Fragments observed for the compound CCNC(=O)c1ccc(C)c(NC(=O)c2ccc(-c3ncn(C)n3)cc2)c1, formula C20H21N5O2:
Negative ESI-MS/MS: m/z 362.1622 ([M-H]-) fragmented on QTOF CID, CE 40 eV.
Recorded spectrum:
106.0671 (44) / 132.0461 (999) / 158.0721 (47) / 203.0831 (802) / 235.0883 (31) / 272.1069 (20) / 273.1140 (129) / 288.1131 (97) / 289.1352 (35) / 344.1527 (576) / 362.1635 (385).
